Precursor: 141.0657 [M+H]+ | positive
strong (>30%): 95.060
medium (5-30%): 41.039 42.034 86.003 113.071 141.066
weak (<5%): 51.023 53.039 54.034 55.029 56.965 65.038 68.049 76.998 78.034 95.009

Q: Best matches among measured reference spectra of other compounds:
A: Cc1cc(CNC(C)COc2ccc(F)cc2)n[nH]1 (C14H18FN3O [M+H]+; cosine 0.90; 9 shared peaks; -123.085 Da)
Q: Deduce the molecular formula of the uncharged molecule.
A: C6H8N2O2
Q: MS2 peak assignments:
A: 113.071 C5H9N2O+, 95.060 C5H7N2+
Q: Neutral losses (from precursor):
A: CO (carbon monoxide) to 113.071, CH2O2 (formic acid (or H2O + CO)) to 95.060
Q: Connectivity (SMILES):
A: Cc1cc(CC(=O)O)n[nH]1
Q: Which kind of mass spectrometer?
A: Orbitrap ID-X, MSn scans merged into one pseudo-MS2
Q: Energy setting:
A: NCE 20/30/40/60 merged
